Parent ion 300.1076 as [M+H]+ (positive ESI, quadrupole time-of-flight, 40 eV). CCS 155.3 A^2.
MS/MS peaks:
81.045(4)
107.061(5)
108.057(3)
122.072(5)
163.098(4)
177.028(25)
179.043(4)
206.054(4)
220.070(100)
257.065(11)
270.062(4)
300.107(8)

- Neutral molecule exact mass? 299.0994
- What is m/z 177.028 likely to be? C6H4F3N2O+
- State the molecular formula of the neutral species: C12H12F3N5O
- Predicted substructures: methoxy, aniline nitrogen, pyrimidine, trifluoromethyl
- Structure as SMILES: COc1cc(C(F)(F)F)nc(N(C)Cc2ncccn2)n1
